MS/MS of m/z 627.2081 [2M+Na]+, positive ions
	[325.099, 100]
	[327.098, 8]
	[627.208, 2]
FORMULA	C16H18N2O2S
RDBE	9
INSTRUMENT	Bruker timsTOF Pro 2
COLLISION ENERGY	20 eV
CCS	242.2
